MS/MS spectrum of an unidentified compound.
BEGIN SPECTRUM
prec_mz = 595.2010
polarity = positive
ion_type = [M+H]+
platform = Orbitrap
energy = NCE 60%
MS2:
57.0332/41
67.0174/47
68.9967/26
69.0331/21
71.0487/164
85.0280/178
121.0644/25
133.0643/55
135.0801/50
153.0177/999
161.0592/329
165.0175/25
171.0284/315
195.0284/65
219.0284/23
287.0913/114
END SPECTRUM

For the [M+H]+ case the neutral comes to 595.2010 - 1.0073 = 594.1937 Da.
Exam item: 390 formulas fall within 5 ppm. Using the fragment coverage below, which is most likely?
C25H26N10O8 +0.4 ppm, 100%
C34H36Cl2O5 -0.4 ppm, 100%
C28H34O14 -1.9 ppm, 100%
Result: C28H34O14 (-1.9 ppm, RDBE 12). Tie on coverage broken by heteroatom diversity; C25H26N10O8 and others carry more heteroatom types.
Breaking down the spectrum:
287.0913 C16H15O5+, loss of C12H20O9
195.0284 C9H7O5+, loss of C19H28O9
171.0284 C7H7O5+, loss of C21H28O9
161.0592 C10H9O2+, loss of C18H26O12
153.0177 C7H5O4+, loss of C21H30O10
85.0280 C4H5O2+, loss of C24H30O12
71.0487 C4H7O+, loss of C24H28O13
Observed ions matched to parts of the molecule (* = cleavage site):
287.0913 *Oc1cc(O)c2c(c1)OC(c1ccc(OC)cc1)CC2=O
161.0592 *C(=O)CC(*)c1ccc(OC)cc1
85.0280 *C(C)C(O)C(*)O
This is Poncirin (C28H34O14): COc1ccc(C2CC(=O)c3c(O)cc(OC4OC(CO)C(O)C(O)C4OC4OC(C)C(O)C(O)C4O)cc3O2)cc1
Identify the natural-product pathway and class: Shikimates and Phenylpropanoids / Flavonoids / Flavanones
